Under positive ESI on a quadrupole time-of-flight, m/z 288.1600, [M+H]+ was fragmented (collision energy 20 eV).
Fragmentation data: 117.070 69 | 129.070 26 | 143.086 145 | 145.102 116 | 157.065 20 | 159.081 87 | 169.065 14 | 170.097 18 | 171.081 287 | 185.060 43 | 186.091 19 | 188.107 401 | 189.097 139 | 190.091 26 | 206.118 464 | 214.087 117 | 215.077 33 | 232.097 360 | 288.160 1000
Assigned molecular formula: C17H21NO3
Which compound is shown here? 2-[1-(2-cyclopropylacetyl)piperidin-4-yl]benzoic acid
Report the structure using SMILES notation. O=C(O)c1ccccc1C1CCN(C(=O)CC2CC2)CC1
